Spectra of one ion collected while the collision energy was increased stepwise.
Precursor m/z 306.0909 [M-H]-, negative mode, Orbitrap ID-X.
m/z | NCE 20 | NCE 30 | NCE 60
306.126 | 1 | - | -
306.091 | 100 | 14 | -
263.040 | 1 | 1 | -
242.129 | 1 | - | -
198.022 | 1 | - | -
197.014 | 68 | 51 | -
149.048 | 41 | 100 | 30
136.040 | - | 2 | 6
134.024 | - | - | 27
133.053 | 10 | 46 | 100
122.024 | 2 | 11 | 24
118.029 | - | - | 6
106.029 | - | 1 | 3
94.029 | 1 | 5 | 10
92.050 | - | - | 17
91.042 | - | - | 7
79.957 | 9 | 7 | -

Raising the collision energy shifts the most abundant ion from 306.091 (C14H16N3O3S-) to 133.053 (C8H7NO-).
What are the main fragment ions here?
197.014 C8H7NO3S-, 133.053 C8H7NO-, 92.050 C6H6N-
Formula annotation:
C14H17N3O3S
Propose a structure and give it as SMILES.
CCc1nc(C)cn1S(=O)(=O)c1ccc(NC(C)=O)cc1
